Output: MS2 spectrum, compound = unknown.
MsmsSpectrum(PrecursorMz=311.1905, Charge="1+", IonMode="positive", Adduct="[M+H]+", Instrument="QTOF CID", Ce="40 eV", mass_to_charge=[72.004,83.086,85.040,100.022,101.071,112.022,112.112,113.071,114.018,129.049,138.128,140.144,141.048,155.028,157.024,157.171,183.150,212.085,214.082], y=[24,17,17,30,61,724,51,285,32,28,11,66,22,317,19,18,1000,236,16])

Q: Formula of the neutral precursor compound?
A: C15H26N4OS
Q: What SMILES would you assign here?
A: Cc1csc(CNC(=O)NCCCN2CCCCC2C)n1
Q: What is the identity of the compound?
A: 3-[(4-methyl-1,3-thiazol-2-yl)methyl]-1-[3-(2-methylpiperidin-1-yl)propyl]urea
